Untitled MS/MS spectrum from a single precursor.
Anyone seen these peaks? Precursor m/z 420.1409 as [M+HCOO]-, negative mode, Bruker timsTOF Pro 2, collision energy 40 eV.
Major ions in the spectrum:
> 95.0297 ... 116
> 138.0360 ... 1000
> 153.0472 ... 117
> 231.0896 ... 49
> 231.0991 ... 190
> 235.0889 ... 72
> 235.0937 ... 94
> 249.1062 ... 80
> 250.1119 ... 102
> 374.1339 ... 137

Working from [M+HCOO]-: M = 420.1409 - 44.9982 = 375.1427 Da.
Formula: C19H22FN3O2S, +2.7 ppm, RDBE 10 (one of 98 candidates at 10 ppm).
Candidate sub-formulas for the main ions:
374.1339 C19H21FN3O2S-, loss of formic acid from the adduct (CH2O2)
235.0889 C12H12FN2O2-, loss of C8H11NO2S
138.0360 C7H5FNO-, loss of C13H18N2O3S
95.0297 C6H4F-, loss of C14H19N3O4S
Structural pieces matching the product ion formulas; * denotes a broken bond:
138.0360 *N(*)C(=O)c1ccc(F)cc1
95.0297 *c1ccc(F)cc1
Final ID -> Cc1nc(CCNC(=O)C2CCN(C(=O)c3ccc(F)cc3)CC2)cs1 | C19H22FN3O2S
